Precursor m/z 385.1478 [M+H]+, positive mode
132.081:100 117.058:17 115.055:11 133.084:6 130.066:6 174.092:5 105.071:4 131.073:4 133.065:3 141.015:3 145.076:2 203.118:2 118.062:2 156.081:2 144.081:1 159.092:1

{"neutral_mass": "384.1398", "formula": "C20H18F2N4O2", "precursor_ion": "C20H19F2N4O2+", "fragments": "132.081 C9H10N+, 130.066 C9H8N+, 115.055 C9H7+", "groups": "amide; tertiary amine; benzene ring; aryl fluoride", "smiles": "CC(=O)Nc1cccc2c1CCN(Cc1noc(-c3ccc(F)cc3F)n1)C2", "instrument": "Bruker timsTOF Pro 2", "collision_energy": "60 eV", "ccs": "193.2"}
